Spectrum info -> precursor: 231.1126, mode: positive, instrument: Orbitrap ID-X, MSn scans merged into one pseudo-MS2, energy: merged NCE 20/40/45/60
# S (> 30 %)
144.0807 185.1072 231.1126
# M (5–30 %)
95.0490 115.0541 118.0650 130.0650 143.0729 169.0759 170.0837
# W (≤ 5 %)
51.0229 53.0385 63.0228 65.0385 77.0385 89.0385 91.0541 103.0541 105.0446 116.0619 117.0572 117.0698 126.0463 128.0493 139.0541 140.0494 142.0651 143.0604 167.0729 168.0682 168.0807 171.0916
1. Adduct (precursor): [M+H]+
2. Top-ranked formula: C13H14N2O2
3. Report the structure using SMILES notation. Cc1nn(-c2ccccc2)c(C)c1CC(=O)O
